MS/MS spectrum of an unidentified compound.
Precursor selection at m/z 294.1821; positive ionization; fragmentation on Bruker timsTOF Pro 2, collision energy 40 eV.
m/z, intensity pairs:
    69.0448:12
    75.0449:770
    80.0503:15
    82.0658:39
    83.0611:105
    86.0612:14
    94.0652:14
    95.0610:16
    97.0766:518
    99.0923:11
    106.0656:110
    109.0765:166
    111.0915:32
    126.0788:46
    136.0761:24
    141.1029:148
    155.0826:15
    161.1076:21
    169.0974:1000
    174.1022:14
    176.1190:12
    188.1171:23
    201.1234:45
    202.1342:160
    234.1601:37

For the [M+H]+ case the neutral comes to 294.1821 - 1.0073 = 293.1748 Da.
Accurate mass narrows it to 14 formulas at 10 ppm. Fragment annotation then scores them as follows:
C8H23N9OS +0.7 ppm, 65%
C15H23N3O3 +3.0 ppm, 100%
C9H24N7O2P +6.5 ppm, 95%
C8H20FN9O2 +8.3 ppm, 95%
C10H21F2N7O -9.4 ppm, 69%
C15H23N3O3 accounts for the largest share of fragment intensity and is selected (+3.0 ppm, RDBE 6).
The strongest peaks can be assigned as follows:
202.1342 C12H16N3+, loss of C3H8O3
169.0974 C8H13N2O2+, loss of C7H11NO
141.1029 C7H13N2O+, loss of C8H11NO2
109.0765 C6H9N2+, loss of C9H15NO3
106.0656 C7H8N+, loss of C8H16N2O3
97.0766 C5H9N2+, loss of C10H15NO3
75.0449 C3H7O2+, loss of C12H17N3O
Suggested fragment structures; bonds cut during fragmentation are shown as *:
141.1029 *CCN1CCN(C(*)=O)CC1
109.0765 *CCN1CCN(*)CC1
106.0656 *CCc1ccncc1
97.0766 *CN1CCN(*)CC1
In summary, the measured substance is C(Cc1ccncc1)N1CCN(C(=O)C(OC)OC)CC1, of composition C15H23N3O3.
